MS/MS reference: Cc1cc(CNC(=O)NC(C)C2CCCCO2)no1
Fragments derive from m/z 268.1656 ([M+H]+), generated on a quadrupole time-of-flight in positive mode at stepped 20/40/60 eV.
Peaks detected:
84.0447,6
95.0865,2
96.0452,14
113.0718,100
130.1237,13
268.1679,2
Collision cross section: 159.5
